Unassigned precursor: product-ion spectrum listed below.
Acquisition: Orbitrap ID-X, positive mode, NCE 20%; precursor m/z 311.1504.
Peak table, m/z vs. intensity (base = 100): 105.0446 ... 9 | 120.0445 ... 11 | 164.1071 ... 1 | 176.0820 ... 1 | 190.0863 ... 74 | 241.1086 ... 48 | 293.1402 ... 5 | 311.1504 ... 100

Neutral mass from [M+H]+: 311.1504 - 1.0073 = 310.1431 Da.
How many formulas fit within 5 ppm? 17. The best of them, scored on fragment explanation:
C8H20FN8O2P +0.1 ppm, 86%
C9H20ClFN8O -0.5 ppm, 86%
C17H18N4O2 +0.5 ppm, 100%
C12H19ClN8 +3.2 ppm, 97%
Checked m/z 293.1402 again - fits C17H17N4O+ under C17H18N4O2, nothing fits under C12H19ClN8.
Note: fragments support C17H18N4O2 best. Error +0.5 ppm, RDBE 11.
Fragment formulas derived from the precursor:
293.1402 C17H17N4O+, loss of water (H2O)
241.1086 C13H13N4O+, loss of C4H6O
190.0863 C11H12NO2+, loss of C6H7N3
120.0445 C7H6NO+, loss of C10H13N3O
105.0446 C6H5N2+, loss of C11H14N2O2
Portions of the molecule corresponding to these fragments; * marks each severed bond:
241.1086 *Nc1ccc(C(=O)NN=Cc2cccnc2)cc1
190.0863 *C(=O)c1ccc(NC(=O)CCC)cc1
105.0446 *N=Cc1cccnc1
The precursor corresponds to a C17H18N4O2 species with structure CCCC(=O)Nc1ccc(C(=O)NN=Cc2cccnc2)cc1.
